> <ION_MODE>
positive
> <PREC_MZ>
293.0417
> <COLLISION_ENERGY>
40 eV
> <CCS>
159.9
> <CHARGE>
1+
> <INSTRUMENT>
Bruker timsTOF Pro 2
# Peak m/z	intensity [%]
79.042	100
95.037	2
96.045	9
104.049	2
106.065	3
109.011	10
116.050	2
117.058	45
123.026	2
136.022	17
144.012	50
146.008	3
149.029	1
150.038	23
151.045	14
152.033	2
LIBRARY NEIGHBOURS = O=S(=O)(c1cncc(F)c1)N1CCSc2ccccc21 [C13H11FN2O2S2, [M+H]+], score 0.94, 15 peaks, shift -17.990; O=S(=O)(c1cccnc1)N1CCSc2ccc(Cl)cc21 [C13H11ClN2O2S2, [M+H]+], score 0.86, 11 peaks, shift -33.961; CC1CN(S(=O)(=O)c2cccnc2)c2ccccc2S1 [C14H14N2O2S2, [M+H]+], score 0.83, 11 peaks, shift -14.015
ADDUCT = [M+H]+
NEUTRAL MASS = 292.0340
CANDIDATE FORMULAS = C13H12N2O2S2 (+1.4 ppm), C8H5ClN10O (+2.7 ppm), C8H12F3O6P (+7.1 ppm), C7H17ClN2O4S2 (+8.9 ppm), C11H11F3N2S2 (+9.8 ppm); 70 CHNOPSFCl formulas within 10 ppm
FORMULA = C13H12N2O2S2
FRAGMENTS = 151.045 C8H9NS+, 150.038 C8H8NS+, 144.012 C5H6NO2S+, 136.022 C7H6NS+, 117.058 C8H7N+, 109.011 C6H5S+, 79.042 C5H5N+
SMILES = O=S(=O)(c1cccnc1)N1CCSc2ccccc21
